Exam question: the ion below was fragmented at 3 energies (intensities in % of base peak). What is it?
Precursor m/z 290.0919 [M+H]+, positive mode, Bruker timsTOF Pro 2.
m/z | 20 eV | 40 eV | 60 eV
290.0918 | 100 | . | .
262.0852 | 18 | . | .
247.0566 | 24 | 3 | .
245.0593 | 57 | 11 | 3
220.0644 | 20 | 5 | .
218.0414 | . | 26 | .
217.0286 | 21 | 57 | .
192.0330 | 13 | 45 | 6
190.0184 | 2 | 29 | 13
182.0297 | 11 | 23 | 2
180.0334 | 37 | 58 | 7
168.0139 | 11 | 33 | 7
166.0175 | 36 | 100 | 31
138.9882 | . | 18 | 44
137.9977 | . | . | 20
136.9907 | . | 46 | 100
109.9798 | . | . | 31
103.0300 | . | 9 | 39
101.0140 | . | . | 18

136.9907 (C6H2ClN2+) becomes the base peak at high energy, while 290.0918 (C12H13ClN7+) holds that role at low energy.
Question: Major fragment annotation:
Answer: 220.0644 C11H11ClN3+, 192.0330 C9H7ClN3+, 190.0184 C9H5ClN3+, 180.0334 C8H7ClN3+, 166.0175 C7H5ClN3+, 136.9907 C6H2ClN2+, 109.9798 C5HClN+, 101.0140 C6HN2+
Question: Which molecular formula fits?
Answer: C12H12ClN7
Question: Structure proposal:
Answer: N#Cc1cnc(N2CCCC(c3nnn[nH]3)C2)c(Cl)c1
